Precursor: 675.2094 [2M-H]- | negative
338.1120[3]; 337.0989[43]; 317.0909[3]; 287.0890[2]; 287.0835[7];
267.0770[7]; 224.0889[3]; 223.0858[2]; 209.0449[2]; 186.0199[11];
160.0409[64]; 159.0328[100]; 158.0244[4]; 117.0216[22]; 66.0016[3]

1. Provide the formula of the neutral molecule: C16H16F2N2O4
2. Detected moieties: amide; phenol; alcohol; benzene ring; piperidine
3. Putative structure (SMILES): O=C(c1cc(-c2cccc(O)c2)on1)N1CCC(F)(F)C(CO)C1
4. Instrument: Bruker timsTOF Pro 2
5. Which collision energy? 60 eV
6. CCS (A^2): 242.1
